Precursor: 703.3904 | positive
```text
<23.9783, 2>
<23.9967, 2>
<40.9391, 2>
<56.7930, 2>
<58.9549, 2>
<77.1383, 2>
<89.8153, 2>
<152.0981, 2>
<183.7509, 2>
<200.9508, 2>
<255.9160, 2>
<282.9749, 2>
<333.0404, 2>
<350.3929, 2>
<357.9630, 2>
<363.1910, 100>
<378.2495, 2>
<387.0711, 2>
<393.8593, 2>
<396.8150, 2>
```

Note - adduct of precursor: [2M+Na]+
Exact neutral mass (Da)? 340.2012
Formula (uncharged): C18H24N6O
Give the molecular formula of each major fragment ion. 363.1910 C18H24N6NaO+
Enter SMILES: [nH]1nc(C(C)C)nc1C1CN(C(=O)c2cnc(C)cn2)CC1C1CC1
Proposed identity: 2-[(3R,4R)-3-cyclopropyl-4-[3-(propan-2-yl)-1H-1,2,4-triazol-5-yl]pyrrolidine-1-carbonyl]-5-methylpyrazine
MS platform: Bruker timsTOF Pro 2
Energy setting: stepped 20/40/60 eV
Collision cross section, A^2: 270.8
